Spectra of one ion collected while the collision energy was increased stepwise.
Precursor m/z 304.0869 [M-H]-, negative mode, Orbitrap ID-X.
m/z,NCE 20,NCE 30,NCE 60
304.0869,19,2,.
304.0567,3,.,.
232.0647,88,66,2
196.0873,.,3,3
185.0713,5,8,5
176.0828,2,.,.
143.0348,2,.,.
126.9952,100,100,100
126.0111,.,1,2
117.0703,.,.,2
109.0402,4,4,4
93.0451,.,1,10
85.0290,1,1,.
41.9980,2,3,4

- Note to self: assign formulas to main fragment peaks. 232.0647 C12H11ClN3-, 126.9952 C6H4ClO-
- Which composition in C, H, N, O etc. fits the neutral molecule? C15H16ClN3O2
- Proposed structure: c1nc(C)cc(CNC(=O)C(C)Oc2cccc(Cl)c2)n1
